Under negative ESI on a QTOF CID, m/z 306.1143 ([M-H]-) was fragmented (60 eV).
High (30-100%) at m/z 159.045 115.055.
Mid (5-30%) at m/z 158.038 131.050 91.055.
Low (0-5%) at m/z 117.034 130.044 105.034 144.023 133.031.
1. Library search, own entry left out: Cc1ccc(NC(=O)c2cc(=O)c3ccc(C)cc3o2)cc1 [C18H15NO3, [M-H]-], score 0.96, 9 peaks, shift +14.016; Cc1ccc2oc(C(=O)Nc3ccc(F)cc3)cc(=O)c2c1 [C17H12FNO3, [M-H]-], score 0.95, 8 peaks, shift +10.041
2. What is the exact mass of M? 307.1208
3. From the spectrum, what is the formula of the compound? C19H17NO3
4. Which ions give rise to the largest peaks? 159.045 C10H7O2-, 158.038 C10H6O2-, 131.050 C9H7O-, 115.055 C9H7-, 91.055 C7H7-
5. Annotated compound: N-(4-ethylphenyl)-6-methyl-4-oxo-4H-chromene-2-carboxamide
6. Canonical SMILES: c1(=O)cc(C(=O)Nc2ccc(CC)cc2)oc2ccc(C)cc12
